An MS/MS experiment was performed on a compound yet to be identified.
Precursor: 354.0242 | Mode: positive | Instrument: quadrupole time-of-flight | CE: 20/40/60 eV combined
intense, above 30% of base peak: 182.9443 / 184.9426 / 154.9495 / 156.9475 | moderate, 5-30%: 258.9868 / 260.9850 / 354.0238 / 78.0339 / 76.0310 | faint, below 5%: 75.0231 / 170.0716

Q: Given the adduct [M+H]+, what is the neutral mass? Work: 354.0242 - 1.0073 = 353.0169 Da.
Elemental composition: C17H12BrN3O, +1.6 ppm, RDBE 13.
Major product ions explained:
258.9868 C12H8BrN2+, loss of C5H5NO
182.9443 C7H4BrO+, loss of C10H9N3
154.9495 C6H4Br+, loss of C11H9N3O
78.0339 C5H4N+, loss of C12H9BrN2O
76.0310 C6H4+, loss of C11H9BrN3O
75.0231 C6H3+, loss of C11H10BrN3O
Substructures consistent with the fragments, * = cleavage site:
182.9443 *C(=O)c1cccc(Br)c1
154.9495 *c1cccc(Br)c1
76.0310 *c1cccc(*)c1
75.0231 *c1cccc(*)c1
What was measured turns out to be O=C(c1cccc(Br)c1)N(c1ccccn1)c1ccccn1, i.e. C17H12BrN3O.
